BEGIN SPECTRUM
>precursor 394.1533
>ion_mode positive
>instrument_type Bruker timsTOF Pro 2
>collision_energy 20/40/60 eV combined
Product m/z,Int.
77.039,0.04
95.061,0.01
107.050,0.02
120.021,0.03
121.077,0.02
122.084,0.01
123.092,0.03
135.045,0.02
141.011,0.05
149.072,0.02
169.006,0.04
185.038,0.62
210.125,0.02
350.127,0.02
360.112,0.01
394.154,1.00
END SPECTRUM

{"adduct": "[M+H]+", "neutral_mass": "393.1455", "fragments": "169.006 C8H6ClO2+, 141.011 C7H6ClO+, 77.039 C6H5+", "diagnostic_ions": "107.050 = hydroxybenzyl, 77.039 = phenyl", "formula": "C19H24ClN3O4", "groups": "amide; methoxy; benzene ring; pyrazole; aryl chloride", "smiles": "COc1cc(CNC(=O)c2c3c(nn2C)C(C)OC(C)C3)cc(Cl)c1OC"}
